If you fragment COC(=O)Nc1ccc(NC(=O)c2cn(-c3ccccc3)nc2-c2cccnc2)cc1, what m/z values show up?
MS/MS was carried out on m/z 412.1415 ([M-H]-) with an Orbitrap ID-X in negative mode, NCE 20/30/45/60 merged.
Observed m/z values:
mass/charge:
41.9981,103.0296,106.0531,116.0501,141.0453,143.0608,159.0194,191.0456,220.0874,380.1151,412.1414
I:
13,3,3,45,3,11,61,100,69,10,80
